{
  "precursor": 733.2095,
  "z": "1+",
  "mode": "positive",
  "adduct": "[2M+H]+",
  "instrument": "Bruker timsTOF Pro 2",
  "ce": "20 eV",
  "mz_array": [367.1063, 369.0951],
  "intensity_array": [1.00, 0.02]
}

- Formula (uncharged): C15H18N4O5S
- double_bond_equivalents: 9
